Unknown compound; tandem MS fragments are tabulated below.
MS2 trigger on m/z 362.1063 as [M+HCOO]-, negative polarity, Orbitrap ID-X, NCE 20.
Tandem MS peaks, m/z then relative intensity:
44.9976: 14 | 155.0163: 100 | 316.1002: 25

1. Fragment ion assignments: 316.1002 C17H18NO3S-
2. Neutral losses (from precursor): CH2O2 (formic acid from the adduct) to 316.1002
3. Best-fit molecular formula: C17H19NO3S
4. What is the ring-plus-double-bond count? 9
5. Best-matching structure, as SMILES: Cc1ccc(S(=O)(=O)CCCC(=O)Nc2ccccc2)cc1
6. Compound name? N-phenyl-4-tosylbutanamide
